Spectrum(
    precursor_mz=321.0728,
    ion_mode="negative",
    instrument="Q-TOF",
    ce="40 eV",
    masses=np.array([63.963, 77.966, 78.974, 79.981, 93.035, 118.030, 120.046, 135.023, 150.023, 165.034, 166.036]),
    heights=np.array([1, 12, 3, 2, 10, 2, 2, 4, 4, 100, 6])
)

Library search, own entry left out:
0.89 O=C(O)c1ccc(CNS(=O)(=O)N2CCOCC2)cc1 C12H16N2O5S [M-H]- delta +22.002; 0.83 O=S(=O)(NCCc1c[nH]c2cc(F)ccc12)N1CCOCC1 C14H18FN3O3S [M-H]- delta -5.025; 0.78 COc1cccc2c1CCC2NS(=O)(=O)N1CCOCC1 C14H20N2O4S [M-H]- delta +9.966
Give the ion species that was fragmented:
[M-H]-
What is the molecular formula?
C12H16F2N2O4S
Can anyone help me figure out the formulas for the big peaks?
165.034 C4H9N2O3S-; 150.023 C4H8NO3S-; 135.023 C3H7N2O2S-; 93.035 C6H5O-; 77.966 NO2S-
Write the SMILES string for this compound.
O=S(=O)(NCc1ccccc1OC(F)F)N1CCOCC1
Chemical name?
N-{[2-(difluoromethoxy)phenyl]methyl}morpholine-4-sulfonamide
